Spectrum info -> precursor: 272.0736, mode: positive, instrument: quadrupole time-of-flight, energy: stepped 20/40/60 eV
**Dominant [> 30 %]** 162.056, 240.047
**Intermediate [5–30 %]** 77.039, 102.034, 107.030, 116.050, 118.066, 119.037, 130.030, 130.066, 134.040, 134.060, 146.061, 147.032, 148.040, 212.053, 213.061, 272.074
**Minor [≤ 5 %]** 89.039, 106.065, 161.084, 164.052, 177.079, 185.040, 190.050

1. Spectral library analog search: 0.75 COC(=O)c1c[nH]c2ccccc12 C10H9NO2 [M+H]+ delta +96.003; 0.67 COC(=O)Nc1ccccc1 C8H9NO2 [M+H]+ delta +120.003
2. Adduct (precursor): [M+H]+
3. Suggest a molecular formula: C12H11F2NO4
4. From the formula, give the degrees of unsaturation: 7
5. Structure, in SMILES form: COC(=O)c1cc2c(OC(F)F)c(OC)ccc2[nH]1
6. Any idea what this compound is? methyl 4-(difluoromethoxy)-5-methoxy-1H-indole-2-carboxylate
